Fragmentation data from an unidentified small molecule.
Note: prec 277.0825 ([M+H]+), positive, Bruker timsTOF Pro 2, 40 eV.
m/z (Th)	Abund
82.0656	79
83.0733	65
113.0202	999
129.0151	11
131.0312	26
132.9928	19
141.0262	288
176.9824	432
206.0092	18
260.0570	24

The [M+H]+ assignment implies a neutral mass of 277.0825 - 1.0073 = 276.0752 Da.
Formula: C11H14F2N2O2S, +3.0 ppm, RDBE 5 (one of 38 candidates at 10 ppm).
The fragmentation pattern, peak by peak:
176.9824 C6H3F2O2S+, loss of C5H12N2
113.0202 C6H3F2+, loss of C5H12N2O2S
83.0733 C5H9N+, loss of C6H6F2NO2S
82.0656 C5H8N+, loss of C6H7F2NO2S
Structural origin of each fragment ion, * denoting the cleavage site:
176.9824 *S(=O)(=O)c1ccc(F)c(F)c1
113.0202 *c1ccc(F)c(F)c1
83.0733 *CC1CCN(*)C1
82.0656 *CC1CCN(*)C1
Structure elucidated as C1C(CN)CCN1S(=O)(=O)c1ccc(F)c(F)c1; its formula is C11H14F2N2O2S.
Stereochemistry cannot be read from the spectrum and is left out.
